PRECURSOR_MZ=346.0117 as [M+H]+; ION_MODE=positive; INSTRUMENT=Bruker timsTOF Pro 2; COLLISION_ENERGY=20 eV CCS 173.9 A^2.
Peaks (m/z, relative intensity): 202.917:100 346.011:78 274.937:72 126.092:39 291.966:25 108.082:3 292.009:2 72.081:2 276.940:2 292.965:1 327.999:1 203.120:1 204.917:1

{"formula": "C13H16BrNO3S", "smiles": "O=C(CCS(=O)(=O)c1cccc(Br)c1)NC1CCC1"}
